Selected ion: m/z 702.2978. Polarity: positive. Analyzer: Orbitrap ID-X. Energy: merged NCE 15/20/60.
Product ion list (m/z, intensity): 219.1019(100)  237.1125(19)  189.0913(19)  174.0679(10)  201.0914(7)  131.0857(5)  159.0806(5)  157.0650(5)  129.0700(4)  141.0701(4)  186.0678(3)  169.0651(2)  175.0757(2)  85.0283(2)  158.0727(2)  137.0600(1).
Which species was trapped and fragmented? [M+NH4]+
Elemental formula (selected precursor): C32H48NO16+
Which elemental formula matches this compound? C32H44O16
Name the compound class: Lignan glycosides
What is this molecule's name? Clemastanin B
Any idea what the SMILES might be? C(O)C1OC(Oc2ccc(CC3COC(c4ccc(OC5OC(CO)C(O)C(O)C5O)c(OC)c4)C3CO)cc2OC)C(O)C(O)C1O
